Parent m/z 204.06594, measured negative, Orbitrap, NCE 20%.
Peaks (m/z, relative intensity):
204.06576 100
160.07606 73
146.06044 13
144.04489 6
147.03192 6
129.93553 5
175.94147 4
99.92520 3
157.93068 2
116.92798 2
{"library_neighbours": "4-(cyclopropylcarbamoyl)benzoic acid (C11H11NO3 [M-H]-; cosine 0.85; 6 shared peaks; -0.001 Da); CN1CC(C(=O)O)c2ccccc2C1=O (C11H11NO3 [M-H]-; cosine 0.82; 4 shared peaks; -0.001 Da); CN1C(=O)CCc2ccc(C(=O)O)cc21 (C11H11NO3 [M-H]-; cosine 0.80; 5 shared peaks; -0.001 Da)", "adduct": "[M-H]-", "neutral_mass": "205.0739", "formula": "C11H11NO3", "smiles": "COc1ccc2c(ccn2CC(=O)O)c1"}
